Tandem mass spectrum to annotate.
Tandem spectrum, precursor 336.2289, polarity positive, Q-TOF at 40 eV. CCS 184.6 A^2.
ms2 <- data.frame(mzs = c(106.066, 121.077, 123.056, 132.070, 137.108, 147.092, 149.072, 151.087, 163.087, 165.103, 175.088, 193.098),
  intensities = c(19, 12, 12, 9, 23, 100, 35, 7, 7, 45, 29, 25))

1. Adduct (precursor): [M+H]+
2. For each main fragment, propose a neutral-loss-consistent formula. 165.103 C9H13N2O+, 149.072 C8H9N2O+, 147.092 C9H11N2+
3. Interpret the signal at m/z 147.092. C9H11N2+
4. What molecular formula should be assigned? C18H29N3O3
5. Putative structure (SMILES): c1(C2CCOCC2)nn(C)cc1C(=O)NCC(O)C1CCCCC1
